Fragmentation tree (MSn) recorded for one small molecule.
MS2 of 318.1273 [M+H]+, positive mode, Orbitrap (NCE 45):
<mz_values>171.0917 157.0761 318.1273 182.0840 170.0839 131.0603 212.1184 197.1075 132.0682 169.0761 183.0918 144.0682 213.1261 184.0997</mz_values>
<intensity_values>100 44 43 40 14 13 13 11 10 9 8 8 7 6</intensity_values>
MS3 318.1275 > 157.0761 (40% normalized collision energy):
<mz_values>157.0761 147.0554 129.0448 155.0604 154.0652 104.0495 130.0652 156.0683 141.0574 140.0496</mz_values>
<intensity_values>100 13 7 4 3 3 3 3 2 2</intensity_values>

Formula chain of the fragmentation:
C16H20N3O2S+ -(C6H11NO2S)-> C10H9N2+
- What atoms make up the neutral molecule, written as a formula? C16H19N3O2S
- In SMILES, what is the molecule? O=S(=O)(C1CC1)N1CCC(c2ccc3cccnc3n2)CC1
